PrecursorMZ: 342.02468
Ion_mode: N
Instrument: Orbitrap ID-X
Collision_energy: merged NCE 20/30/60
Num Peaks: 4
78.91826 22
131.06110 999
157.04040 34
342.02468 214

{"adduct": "[M-H]-", "formula": "C16H14BrN3O", "precursor_ion": "C16H13BrN3O-", "name": "1-(4-bromo-2-methylphenyl)-3-(1H-indol-3-yl)urea", "smiles": "Cc1cc(Br)ccc1NC(=O)Nc1c[nH]c2ccccc12"}
